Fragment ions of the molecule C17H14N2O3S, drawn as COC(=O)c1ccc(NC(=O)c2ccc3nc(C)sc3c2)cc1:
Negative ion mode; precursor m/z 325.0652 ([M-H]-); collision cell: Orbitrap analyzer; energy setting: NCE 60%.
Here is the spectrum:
peak_mz | RelativeIntensity % | ion
---: | ---: | ---:
41.9980 | 20 | CNO-
92.0500 | 6 | C6H6N-
117.0215 | 3 | C7H3NO-
118.0293 | 2 | C7H4NO-
122.0242 | 4 | 
148.0221 | 100 | C8H6NS-
176.0349 | 3 | C9H6NO3-
266.0516 | 8 | C15H10N2OS-
